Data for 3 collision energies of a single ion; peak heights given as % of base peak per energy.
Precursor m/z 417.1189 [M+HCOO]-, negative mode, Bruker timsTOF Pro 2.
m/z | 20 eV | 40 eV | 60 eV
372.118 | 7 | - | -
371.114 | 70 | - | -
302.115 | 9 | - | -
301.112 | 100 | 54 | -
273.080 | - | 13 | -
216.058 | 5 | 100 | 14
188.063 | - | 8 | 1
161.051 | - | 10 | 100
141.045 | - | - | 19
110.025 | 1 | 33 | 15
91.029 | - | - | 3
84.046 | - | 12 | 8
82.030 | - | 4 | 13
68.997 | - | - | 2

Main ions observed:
371.114 C16H15F4N4O2-, 273.080 C13H10FN4O2-, 216.058 C11H7FN3O-, 161.051 C9H6FN2-, 141.045 C9H5N2-, 110.025 C5H4NO2-, 84.046 C4H6NO-, 82.030 C4H4NO-
Which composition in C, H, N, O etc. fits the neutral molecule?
C16H16F4N4O2
Tentative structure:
O=C(NCc1ccc(-n2ccnc2)c(F)c1)N1CCC(O)(C(F)(F)F)C1
